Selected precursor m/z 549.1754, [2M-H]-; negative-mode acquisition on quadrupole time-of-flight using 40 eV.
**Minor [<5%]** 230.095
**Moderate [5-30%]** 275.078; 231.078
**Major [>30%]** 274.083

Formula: C13H13N3O4
Smiles: O=C(Nc1cccc(-c2noc(=O)[nH]2)c1)C1CCCO1
Name: (2R)-N-[3-(5-oxo-4,5-dihydro-1,2,4-oxadiazol-3-yl)phenyl]oxolane-2-carboxamide
